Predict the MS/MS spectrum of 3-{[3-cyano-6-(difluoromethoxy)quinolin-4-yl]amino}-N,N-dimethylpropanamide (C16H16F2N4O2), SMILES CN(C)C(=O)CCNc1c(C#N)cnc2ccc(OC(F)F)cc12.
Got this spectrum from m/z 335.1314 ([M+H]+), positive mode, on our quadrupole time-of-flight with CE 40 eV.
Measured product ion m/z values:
> 248.064; 100 C12H8F2N3O+
> 100.076; 28 C5H10NO+
> 72.045; 24 C3H6NO+
> 198.066; 8 C11H8N3O+
> 181.064; 7
> 236.064; 4 C11H8F2N3O+
> 180.056; 2 C11H6N3+
